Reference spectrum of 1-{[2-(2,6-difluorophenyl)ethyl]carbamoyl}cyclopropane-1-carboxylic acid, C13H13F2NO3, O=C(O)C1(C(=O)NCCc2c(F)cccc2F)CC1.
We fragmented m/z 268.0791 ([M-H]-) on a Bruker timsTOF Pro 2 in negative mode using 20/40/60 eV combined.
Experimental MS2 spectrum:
* 84.045 | 83
* 93.014 | 5
* 113.020 | 3
* 127.036 | 23
* 133.045 | 13
* 134.041 | 2
* 149.077 | 11
* 175.057 | 100
* 204.083 | 28
* 268.079 | 59
